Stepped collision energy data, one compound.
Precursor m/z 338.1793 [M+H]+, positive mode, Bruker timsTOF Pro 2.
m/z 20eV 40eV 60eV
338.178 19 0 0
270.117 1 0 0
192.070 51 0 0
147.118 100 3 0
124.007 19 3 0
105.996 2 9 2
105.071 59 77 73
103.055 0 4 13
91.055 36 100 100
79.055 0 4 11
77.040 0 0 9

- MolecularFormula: C18H27NO3S
- Identity: 2-(cyclopentanesulfonyl)-N-(3-methyl-3-phenylbutan-2-yl)acetamide
- Compound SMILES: CC(NC(=O)CS(=O)(=O)C1CCCC1)C(C)(C)c1ccccc1
